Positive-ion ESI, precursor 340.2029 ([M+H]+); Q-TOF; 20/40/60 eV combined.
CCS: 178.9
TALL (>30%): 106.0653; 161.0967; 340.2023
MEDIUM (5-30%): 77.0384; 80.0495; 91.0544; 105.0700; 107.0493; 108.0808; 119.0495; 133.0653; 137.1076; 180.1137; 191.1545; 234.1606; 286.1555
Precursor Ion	C20H26N3O2+
Diagnostic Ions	91.0544 = benzyl/tropylium; 77.0384 = phenyl
Formula	C20H25N3O2
Groups	urea; benzene ring; pyridine
Smiles	CC(c1cccnc1)N(C)C(=O)NCc1ccccc1OCC1CC1
